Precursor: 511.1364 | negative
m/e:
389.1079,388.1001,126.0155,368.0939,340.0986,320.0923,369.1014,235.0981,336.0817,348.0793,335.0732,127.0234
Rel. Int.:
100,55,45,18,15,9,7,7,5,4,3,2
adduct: [M-H]-
formula: C24H22F2N6O3S
class: Carbonyl compounds
smiles: CCN(C)S(=O)(=O)Nc1ccc(F)c(C(=O)c2c[nH]c3ncc(-c4cnc(C5CC5)nc4)cc23)c1F
instrument: Orbitrap ID-X
collision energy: NCE 45%
